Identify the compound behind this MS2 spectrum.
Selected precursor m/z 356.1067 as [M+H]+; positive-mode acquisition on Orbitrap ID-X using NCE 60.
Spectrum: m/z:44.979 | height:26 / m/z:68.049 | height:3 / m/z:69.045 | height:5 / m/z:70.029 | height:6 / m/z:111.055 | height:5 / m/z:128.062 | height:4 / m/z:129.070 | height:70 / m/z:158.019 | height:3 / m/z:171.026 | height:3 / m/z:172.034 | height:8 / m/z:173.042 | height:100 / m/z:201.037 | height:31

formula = C18H17N3O3S
smiles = Cc1ccc(-c2ccsc2C(=O)N2CCN3C(=O)NC(=O)C3C2)cc1
